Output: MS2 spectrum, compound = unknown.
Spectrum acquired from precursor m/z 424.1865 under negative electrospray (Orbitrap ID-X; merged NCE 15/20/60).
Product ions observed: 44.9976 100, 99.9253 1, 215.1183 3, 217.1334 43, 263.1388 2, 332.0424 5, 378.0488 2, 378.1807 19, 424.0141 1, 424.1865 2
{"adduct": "[M+HCOO]-", "formula": "C22H25N3O3", "smiles": "O=C(NCc1ccccc1)C1CCN(C(=O)NC2COc3ccccc32)CC1", "name": "N4-benzyl-N1-(2,3-dihydro-1-benzofuran-3-yl)piperidine-1,4-dicarboxamide"}
